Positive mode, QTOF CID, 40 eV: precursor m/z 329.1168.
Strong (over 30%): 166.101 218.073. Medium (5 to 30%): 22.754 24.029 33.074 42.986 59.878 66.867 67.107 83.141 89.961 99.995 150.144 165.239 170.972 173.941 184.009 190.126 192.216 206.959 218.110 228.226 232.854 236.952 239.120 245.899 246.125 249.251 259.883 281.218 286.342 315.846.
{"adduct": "[M+H]+", "neutral_mass": "328.1093", "candidate_formulas": "C9H19Cl2FN8 (+0.4 ppm), C14H20N2O5S (+0.7 ppm), C13H22ClFO6 (+1.9 ppm), C19H17FO4 (-4.8 ppm), C18H12N6O (+6.9 ppm); 68 CHNOPSFCl formulas within 10 ppm", "formula": "C14H20N2O5S", "fragments": "239.120 C12H19N2OS+", "name": "3-[N-(2-methylpropyl)-1-(4-sulfamoylphenyl)formamido]propanoic acid", "smiles": "CC(C)CN(CCC(=O)O)C(=O)c1ccc(S(N)(=O)=O)cc1"}
